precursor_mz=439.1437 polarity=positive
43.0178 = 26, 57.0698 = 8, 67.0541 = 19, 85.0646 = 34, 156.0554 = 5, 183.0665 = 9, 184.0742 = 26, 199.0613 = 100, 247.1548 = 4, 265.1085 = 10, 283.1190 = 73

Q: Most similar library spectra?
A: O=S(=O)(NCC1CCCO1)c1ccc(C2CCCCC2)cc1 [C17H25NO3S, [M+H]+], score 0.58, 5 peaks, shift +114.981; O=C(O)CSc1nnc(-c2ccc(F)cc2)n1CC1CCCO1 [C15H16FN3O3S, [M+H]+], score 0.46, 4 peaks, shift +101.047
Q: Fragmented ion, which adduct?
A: [M+H]+
Q: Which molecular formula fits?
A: C22H22N4O4S
Q: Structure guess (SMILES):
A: COc1ccc(S(=O)(=O)c2c(N)n(CC3CCCO3)c3nc4ccccc4nc23)cc1
Q: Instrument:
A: Orbitrap ID-X
Q: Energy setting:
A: NCE 60%
